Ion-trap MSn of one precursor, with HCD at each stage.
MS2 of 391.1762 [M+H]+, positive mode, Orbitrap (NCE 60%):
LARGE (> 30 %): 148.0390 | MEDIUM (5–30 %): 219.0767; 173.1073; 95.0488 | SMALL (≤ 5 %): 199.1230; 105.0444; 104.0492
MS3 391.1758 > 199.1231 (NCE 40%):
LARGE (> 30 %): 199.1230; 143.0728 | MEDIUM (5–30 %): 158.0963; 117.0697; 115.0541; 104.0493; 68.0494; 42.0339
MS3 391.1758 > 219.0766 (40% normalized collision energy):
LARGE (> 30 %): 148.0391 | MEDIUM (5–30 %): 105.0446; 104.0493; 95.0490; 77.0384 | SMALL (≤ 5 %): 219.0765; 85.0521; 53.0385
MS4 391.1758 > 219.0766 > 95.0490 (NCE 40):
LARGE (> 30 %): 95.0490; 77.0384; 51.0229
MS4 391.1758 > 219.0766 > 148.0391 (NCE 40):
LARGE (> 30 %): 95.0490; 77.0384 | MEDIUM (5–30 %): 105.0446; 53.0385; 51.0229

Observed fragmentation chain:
C22H23N4O3+ -(C9H8N2O3)-> C13H15N2+
C22H23N4O3+ -(C11H12N2)-> C11H11N2O3+ -(C3H5NO)-> C8H6NO2+
Which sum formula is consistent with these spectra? C22H22N4O3
In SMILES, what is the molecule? Cc1nn(CCNC(=O)Cn2c(=O)oc3ccccc32)c(C)c1-c1ccccc1
